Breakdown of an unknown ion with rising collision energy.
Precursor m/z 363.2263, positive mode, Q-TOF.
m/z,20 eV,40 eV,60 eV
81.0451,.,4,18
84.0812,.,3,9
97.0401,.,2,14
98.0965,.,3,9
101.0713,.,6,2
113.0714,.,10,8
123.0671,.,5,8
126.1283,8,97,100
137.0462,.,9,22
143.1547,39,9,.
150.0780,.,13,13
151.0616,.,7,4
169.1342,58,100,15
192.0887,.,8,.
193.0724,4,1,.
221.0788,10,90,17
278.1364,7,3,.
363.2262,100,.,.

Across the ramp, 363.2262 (C16H27N8O2+) is the base peak at the low end and 126.1283 (C8H16N+) at the high end.
Precursor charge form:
[M+H]+
Molecular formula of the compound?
C16H26N8O2
Output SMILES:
C1CCCN(CC(C)NC(=O)Nc2nnn(Cc3noc(C)n3)c2C)C1
